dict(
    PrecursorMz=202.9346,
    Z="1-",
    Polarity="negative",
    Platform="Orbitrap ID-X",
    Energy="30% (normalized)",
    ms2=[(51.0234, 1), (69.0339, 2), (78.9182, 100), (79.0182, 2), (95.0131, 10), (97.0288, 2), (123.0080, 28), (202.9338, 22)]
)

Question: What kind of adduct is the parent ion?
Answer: [M-H]-
Question: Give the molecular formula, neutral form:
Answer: C6H5BrO3
Question: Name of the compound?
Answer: 2-bromobenzene-1,3,5-triol
Question: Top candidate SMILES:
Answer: Oc1cc(O)c(Br)c(O)c1
